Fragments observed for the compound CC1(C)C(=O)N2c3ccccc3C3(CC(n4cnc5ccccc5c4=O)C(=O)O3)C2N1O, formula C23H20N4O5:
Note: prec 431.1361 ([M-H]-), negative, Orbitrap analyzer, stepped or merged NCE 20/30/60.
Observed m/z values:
130.0661: I = 2 [C9H8N-], 131.0612: I = 5 [C8H7N2-], 144.0453: I = 3 [C9H6NO-], 145.0405: I = 100 [C8H5N2O-], 159.0561: I = 7 [C9H7N2O-], 171.0559: I = 2 [C10H7N2O-], 171.0924: I = 15 [C11H11N2-], 185.0478: I = 4, 186.0556: I = 3 [C11H8NO2-], 213.1025: I = 3 [C13H13N2O-], 226.0739: I = 4, 241.0973: I = 9 [C14H13N2O2-], 286.0972: I = 3 [C18H12N3O-], 401.1367: I = 3 [C23H19N3O4-], 431.1351: I = 3 [C23H19N4O5-]
